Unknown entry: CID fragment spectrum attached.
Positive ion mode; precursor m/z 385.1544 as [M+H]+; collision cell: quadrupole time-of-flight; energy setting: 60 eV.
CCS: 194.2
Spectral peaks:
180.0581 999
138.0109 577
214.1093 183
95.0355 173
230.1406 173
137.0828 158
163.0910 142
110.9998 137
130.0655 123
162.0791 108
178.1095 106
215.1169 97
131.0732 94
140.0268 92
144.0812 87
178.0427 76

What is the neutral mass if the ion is [M+H]+? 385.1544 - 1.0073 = 384.1471 Da.
Mass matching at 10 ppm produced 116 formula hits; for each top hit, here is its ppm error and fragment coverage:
C15H22FN6O3P -1.0 ppm, 93%
C16H22ClFN6O2 -1.4 ppm, 96%
C19H21ClN6O +1.5 ppm, 93%
C18H21N6O2P +2.0 ppm, 91%
Coverage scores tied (C19H21ClN6O, C16H22ClFN6O2); formula set to C19H21ClN6O (+1.5 ppm, RDBE 12).
Fragment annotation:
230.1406 C12H16N5+, loss of C7H6ClNO
214.1093 C11H12N5+, loss of C8H10ClNO
180.0581 C10H11ClN+, loss of C9H11N5O
178.1095 C8H12N5+, loss of C11H10ClNO
138.0109 C7H5ClN+, loss of C12H17N5O
130.0655 C9H8N+, loss of C10H14ClN5O
110.9998 C6H4Cl+, loss of C13H18N6O
Putative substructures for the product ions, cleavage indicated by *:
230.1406 *CCCC(*)Nc1cc(C(C)C)nc2ncnn12
214.1093 *CCC(*)Nc1cc(C(C)C)nc2ncnn12
178.1095 *Nc1cc(C(C)C)nc2ncnn12
138.0109 *CN(*)c1ccccc1Cl
Result: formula C19H21ClN6O, SMILES c1(Cl)ccccc1N1CCCC(Nc2cc(C(C)C)nc3ncnn23)C1=O
